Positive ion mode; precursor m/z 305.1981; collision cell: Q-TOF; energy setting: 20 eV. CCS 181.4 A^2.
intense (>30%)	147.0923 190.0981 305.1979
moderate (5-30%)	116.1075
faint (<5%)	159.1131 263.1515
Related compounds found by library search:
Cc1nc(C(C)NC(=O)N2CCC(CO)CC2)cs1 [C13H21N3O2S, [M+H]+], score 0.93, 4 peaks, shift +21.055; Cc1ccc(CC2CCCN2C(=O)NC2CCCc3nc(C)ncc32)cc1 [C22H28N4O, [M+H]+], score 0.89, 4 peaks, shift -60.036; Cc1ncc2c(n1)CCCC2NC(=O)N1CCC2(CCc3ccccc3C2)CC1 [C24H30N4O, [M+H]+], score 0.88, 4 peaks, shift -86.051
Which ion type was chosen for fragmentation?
[M+H]+
Elemental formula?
C16H24N4O2
Proposed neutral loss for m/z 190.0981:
C6H13NO
Identify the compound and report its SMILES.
Cc1ncc2c(n1)CCC(NC(=O)N1CC(OC(C)C)C1)C2
